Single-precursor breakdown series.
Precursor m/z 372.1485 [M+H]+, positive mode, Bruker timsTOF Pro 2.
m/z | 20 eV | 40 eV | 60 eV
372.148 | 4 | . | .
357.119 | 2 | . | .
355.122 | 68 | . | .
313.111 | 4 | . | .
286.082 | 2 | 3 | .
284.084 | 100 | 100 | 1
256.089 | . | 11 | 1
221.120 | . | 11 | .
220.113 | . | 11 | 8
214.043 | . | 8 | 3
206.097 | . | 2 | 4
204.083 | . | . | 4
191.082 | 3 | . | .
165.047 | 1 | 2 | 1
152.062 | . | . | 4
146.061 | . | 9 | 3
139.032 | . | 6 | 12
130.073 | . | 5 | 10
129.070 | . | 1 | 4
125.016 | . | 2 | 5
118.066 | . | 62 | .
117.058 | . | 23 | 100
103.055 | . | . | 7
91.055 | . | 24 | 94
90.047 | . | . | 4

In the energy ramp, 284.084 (C17H15ClNO+) starts as the base peak and 117.058 (C8H7N+) ends as it.
formula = C20H22ClN3O2
smiles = NC(=O)CCNC(=O)c1cccc(NC2CC(c3ccccc3Cl)C2)c1
